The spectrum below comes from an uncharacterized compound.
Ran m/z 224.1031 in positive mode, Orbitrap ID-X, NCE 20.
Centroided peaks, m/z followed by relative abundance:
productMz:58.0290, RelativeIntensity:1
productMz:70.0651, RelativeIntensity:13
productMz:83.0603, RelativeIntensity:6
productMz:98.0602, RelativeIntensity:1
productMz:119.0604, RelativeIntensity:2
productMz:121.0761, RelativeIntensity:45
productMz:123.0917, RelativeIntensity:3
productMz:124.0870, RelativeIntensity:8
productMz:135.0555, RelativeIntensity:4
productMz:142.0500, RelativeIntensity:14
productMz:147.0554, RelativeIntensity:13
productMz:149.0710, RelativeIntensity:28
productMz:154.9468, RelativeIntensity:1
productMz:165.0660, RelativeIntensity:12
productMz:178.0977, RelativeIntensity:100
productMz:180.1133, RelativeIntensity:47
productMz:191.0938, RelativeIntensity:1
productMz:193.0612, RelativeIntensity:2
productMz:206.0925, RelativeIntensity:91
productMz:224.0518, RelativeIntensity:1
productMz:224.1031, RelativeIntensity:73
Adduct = [M+H]+
Formula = C10H13N3O3
Smiles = O=C(O)C1CC(=O)N(C)C1c1cnn(C)c1
